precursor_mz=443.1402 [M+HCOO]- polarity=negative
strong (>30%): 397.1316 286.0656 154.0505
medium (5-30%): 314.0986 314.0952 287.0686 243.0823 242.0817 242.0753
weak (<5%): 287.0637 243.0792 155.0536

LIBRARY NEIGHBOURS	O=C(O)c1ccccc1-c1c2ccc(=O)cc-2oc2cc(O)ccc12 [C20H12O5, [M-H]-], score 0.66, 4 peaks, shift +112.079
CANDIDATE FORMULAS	C12H24ClFN8O2S (+1.1 ppm), C20H22N4O3S (+1.8 ppm), C13H19FN10O2S (+5.7 ppm), C11H21F2N8O4P (+7.2 ppm); 143 CHNOPSFCl formulas within 10 ppm
FORMULA	C20H22N4O3S
FRAGMENTS	397.1316 C20H21N4O3S-; 286.0656 C14H12N3O2S-; 154.0505 C7H8NO3-
NEUTRAL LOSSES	CH2O2 (formic acid from the adduct) to 397.1316
SMILES	n1c(-c2cccs2)cc(C(=O)OC(C)C(=O)NCC=C)c2cnn(C(C)C)c12
INSTRUMENT	Bruker timsTOF Pro 2
COLLISION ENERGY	20 eV
CCS	209.5
